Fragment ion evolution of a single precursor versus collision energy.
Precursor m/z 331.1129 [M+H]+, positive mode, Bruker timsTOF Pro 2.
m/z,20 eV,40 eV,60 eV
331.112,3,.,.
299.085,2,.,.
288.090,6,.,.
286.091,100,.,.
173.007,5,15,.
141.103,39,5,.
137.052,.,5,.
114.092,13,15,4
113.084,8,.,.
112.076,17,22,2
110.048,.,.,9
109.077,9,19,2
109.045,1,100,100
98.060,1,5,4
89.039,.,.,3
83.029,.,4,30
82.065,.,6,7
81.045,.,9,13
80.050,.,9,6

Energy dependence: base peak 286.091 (C13H17FNO3S+) at low CE -> 109.045 (C7H6F+) at high CE.
Question: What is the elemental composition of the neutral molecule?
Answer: C14H19FN2O4S
Question: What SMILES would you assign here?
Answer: COCC1(C(N)=O)CCCN1S(=O)(=O)c1ccc(F)cc1C
Question: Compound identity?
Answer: 1-(4-fluoro-2-methylbenzenesulfonyl)-2-(methoxymethyl)pyrrolidine-2-carboxamide
